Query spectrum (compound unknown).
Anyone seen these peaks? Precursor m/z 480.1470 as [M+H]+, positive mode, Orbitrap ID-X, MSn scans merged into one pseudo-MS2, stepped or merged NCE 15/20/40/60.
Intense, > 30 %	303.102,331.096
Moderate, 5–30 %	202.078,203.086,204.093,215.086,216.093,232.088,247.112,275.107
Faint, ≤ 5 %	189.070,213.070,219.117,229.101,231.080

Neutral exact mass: 479.1403
Precursor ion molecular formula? C26H26NO6S+
Can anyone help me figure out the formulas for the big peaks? 331.096 C21H15O4+; 303.102 C20H15O3+; 275.107 C19H15O2+
What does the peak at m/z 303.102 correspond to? C20H15O3+
Interpret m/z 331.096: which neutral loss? C5H11NO2S
Candidate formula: C26H25NO6S
Determine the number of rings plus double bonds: 15
Ontology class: Organoheterocyclic compounds / Benzofurans
Substructures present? carboxylic acid; amide; thioether; benzene ring; furan
Identity: EiM07-29218
Annotated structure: CSCCC(NC(=O)Cc1c(C)c2cc3c(-c4ccc(C)cc4)coc3cc2oc1=O)C(=O)O
